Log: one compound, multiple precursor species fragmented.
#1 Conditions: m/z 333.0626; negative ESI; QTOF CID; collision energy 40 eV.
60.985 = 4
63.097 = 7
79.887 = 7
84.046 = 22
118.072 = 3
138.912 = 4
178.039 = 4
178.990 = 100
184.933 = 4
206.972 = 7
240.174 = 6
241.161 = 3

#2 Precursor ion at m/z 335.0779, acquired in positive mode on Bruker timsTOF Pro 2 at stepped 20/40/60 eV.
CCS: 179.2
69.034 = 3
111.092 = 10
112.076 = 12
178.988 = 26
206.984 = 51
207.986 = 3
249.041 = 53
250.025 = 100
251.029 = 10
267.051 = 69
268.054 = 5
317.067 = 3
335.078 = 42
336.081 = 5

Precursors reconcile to 334.0699 from 333.0626 as [M-H]-; 334.0706 from 335.0779 as [M+H]+.
formula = C14H14ClF3N2O2
fragments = from the [M-H]- precursor, 84.046 C4H6NO-
name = 3-chloro-N-[2-(cyclopropylformamido)ethyl]-5-(trifluoromethyl)benzamide
smiles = c1(Cl)cc(C(=O)NCCNC(=O)C2CC2)cc(C(F)(F)F)c1
